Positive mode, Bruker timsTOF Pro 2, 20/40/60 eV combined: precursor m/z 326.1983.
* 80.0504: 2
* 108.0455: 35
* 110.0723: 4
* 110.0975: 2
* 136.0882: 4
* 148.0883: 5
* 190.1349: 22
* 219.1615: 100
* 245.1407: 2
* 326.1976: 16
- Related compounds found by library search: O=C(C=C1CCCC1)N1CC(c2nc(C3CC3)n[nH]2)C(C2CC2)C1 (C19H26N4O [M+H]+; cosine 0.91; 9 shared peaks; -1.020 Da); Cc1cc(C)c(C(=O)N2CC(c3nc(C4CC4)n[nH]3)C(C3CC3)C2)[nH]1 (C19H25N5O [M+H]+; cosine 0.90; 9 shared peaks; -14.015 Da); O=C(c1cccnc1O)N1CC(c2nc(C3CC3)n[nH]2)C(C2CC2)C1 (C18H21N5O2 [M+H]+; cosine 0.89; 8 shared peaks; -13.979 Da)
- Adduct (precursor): [M+H-H2O]+
- Which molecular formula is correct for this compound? C18H25N5O2
- For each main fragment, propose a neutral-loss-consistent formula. 219.1615 C12H19N4+; 190.1349 C11H16N3+; 148.0883 C8H10N3+; 136.0882 C7H10N3+; 108.0455 C6H6NO+
- Canonical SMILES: Cc1cc(N2CC(N3CC(C(=O)N(C)C)CC3=O)C2)nc(C2CC2)n1
